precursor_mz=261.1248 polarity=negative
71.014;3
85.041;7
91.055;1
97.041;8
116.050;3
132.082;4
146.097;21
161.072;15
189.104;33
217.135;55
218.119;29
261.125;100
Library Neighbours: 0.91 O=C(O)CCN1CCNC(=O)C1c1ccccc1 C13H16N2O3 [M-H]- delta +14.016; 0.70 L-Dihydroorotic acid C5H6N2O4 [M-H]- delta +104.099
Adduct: [M-H]-
Candidate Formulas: C14H18N2O3 (+1.3 ppm), C12H20F2N2S (+2.1 ppm), C7H15FN8O2 (+7.2 ppm); 13 CHNOPSFCl formulas within 10 ppm
Formula: C14H18N2O3
Smiles: Cc1ccccc1C1C(=O)NCCN1CCC(=O)O
Name: 3-[2-(2-methylphenyl)-3-oxopiperazin-1-yl]propanoic acid
Instrument: Bruker timsTOF Pro 2
Collision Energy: stepped 20/40/60 eV
Ccs: 166.5
